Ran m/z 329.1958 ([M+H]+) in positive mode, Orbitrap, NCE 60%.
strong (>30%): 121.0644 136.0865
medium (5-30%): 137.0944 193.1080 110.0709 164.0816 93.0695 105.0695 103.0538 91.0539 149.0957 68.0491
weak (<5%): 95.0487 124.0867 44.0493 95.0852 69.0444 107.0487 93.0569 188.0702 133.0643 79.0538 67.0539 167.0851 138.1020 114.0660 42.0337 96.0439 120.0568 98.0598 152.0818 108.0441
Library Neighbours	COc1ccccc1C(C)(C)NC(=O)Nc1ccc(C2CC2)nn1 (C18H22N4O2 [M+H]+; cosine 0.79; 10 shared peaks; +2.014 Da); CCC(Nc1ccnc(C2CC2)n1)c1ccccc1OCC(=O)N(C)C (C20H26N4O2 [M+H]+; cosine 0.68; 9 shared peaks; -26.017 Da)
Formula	C18H24N4O2
Fragments	137.0944 C7H11N3+; 136.0865 C7H10N3+; 121.0644 C8H9O+
Diagnostic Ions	91.0539 = benzyl/tropylium
Smiles	CCOc1ccccc1CCNC(=O)C1CCc2nc(C)nn2C1
